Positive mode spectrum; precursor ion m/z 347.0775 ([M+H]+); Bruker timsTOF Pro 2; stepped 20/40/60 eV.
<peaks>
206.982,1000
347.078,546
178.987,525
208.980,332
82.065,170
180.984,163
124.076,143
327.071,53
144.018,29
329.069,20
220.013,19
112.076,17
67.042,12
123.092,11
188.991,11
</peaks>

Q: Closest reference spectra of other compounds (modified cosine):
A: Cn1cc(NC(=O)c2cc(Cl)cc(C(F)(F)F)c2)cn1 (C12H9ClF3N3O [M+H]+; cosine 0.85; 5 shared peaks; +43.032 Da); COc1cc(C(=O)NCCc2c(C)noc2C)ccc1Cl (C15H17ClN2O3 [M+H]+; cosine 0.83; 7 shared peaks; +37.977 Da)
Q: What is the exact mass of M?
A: 346.0696
Q: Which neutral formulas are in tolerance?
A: C15H14ClF3N2O2 (+1.8 ppm), C14H14F3N2O3P (+2.3 ppm), C12H11N8O3P (+3.0 ppm); 115 CHNOPSFCl formulas within 10 ppm
Q: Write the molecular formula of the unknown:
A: C15H14ClF3N2O2
Q: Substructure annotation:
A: amide; benzene ring; trifluoromethyl; aryl chloride
Q: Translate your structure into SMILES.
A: Cc1noc(C)c1CCNC(=O)c1ccc(Cl)c(C(F)(F)F)c1
Q: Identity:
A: 4-chloro-N-[2-(3,5-dimethyl-1,2-oxazol-4-yl)ethyl]-3-(trifluoromethyl)benzamide
